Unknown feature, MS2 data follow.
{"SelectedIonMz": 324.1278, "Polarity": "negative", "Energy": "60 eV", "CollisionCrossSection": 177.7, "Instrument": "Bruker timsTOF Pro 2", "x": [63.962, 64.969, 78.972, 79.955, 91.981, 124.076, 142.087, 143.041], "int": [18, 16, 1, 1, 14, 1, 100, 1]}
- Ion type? [M-H]-
- Exact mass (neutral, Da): 325.1348
- Give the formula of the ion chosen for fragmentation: C16H22NO4S-
- Major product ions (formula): 142.087 C7H12NO2-; 64.969 HO2S-; 63.962 O2S-
- What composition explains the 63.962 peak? O2S-
- What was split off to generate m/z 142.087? C9H10O2S
- what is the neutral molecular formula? C16H23NO4S
- Anyone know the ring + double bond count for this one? 6
- Annotated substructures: carboxylic acid; sulfonamide; benzene ring; piperidine
- Predicted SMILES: CCc1ccc(CS(=O)(=O)N2CCCC(CC(=O)O)C2)cc1
